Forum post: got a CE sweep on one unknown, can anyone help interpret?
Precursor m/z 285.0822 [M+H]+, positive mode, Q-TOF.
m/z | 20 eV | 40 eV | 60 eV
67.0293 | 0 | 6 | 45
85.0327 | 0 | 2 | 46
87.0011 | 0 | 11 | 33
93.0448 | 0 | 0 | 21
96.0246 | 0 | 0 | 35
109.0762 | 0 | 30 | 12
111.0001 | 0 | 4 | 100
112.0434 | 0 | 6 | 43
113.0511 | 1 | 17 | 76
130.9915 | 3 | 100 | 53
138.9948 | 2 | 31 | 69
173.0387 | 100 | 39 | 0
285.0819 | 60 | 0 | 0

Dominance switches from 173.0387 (C6H9N2O2S+) to 111.0001 (C4H3N2S+) across the collision energy range.
Assign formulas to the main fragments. 173.0387 C6H9N2O2S+, 130.9915 C3H3N2O2S+, 113.0511 C5H6FN2+, 111.0001 C4H3N2S+, 109.0762 C6H9N2+, 96.0246 C5H3FN+, 93.0448 C5H5N2+, 87.0011 C2H3N2S+. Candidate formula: C11H13FN4O2S. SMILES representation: CC(C)n1cnc(S(=O)(=O)Nc2ncccc2F)c1. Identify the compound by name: N-(3-fluoropyridin-2-yl)-1-(propan-2-yl)-1H-imidazole-4-sulfonamide.
